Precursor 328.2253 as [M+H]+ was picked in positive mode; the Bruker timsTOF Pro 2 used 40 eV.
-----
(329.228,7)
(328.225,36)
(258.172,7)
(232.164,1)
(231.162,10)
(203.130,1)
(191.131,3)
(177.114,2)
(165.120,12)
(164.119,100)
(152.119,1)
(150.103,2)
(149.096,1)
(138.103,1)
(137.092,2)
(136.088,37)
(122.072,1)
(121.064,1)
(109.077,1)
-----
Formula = C17H25N7
Fragments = 231.162 C13H19N4+, 164.119 C9H14N3+, 136.088 C7H10N3+
Smiles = CCn1cnnc1C1CCCN(c2cc(N3CCCC3)ncn2)C1
Name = 4-[3-(4-ethyl-4H-1,2,4-triazol-3-yl)piperidin-1-yl]-6-(pyrrolidin-1-yl)pyrimidine
